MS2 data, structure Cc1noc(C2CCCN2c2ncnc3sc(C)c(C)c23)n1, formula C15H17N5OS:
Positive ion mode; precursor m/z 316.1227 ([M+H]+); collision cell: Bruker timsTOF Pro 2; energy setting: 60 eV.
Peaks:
70.066 / 65
109.011 / 70
130.053 / 71
131.061 / 103
136.022 / 147
138.037 / 87
148.010 / 88
161.017 / 63
163.033 / 978
165.048 / 101
173.017 / 53
175.024 / 76
178.051 / 80
190.044 / 999
192.059 / 86
203.054 / 66
204.059 / 497
232.091 / 55
Ion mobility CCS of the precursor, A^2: 171.6
